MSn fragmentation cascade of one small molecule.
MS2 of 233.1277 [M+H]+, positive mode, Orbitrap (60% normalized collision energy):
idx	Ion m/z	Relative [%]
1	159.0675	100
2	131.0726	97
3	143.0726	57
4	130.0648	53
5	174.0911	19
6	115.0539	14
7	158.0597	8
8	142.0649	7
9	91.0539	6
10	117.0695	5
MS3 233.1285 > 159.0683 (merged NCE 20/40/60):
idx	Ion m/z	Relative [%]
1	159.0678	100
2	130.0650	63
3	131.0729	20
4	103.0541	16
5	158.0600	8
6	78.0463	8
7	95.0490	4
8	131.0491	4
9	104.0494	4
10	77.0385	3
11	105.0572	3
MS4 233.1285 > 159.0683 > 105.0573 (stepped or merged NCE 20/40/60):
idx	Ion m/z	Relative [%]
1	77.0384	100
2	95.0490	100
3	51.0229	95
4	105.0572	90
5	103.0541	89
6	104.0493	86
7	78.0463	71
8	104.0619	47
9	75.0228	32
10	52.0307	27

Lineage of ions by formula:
C13H17N2O2+ -(C3H8NO)-> C10H9NO+ -(C3H2O)-> C7H7N+
formula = C13H16N2O2
class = Indoles
np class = Alkaloids; Tryptophan alkaloids; Simple indole alkaloids
smiles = COc1ccc2[nH]cc(CCNC(C)=O)c2c1
name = Melatonin
reported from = Homo sapiens, Trigonella foenum-graecum, Solanum lycopersicum, Piper nigrum, among others
